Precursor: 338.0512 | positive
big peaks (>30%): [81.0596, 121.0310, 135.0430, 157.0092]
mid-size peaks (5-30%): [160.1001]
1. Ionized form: [M+H]+
2. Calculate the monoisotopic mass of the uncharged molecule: 337.0432
3. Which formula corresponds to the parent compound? C12H13F2NO6S
4. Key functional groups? carboxylic acid, sulfonamide, benzene ring
5. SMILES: N(C(C)(C)CC(=O)O)S(=O)(=O)c1ccc2c(c1)OC(F)(F)O2
6. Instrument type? Bruker timsTOF Pro 2
7. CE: 60 eV
8. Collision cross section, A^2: 176.9
